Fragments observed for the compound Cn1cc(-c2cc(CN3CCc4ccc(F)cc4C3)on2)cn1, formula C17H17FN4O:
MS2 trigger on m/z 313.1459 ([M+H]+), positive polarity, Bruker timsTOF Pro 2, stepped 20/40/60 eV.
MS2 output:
- >30%: 164.0879
- 5-30%: 115.0553; 123.0612; 135.0609; 149.0642; 162.0694; 190.0671; 313.1472
- <5%: 108.0568; 109.0453; 133.0456; 134.0721; 137.0772; 148.0570
CCS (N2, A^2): 180.6
